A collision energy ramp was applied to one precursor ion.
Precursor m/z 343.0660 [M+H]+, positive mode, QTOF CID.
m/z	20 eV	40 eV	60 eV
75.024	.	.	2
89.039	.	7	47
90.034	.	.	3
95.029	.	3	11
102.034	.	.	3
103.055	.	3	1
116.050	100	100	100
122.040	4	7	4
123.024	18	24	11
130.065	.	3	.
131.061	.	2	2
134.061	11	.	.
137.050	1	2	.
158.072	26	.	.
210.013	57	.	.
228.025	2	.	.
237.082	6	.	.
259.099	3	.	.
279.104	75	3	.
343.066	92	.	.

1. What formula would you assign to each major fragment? 210.013 C8H5FN3OS+, 116.050 C8H6N+, 95.029 C6H4F+, 89.039 C7H5+
2. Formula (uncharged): C16H11FN4O2S
3. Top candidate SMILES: N#Cc1ccccc1CS(=O)(=O)c1nnc(-c2ccccc2F)[nH]1
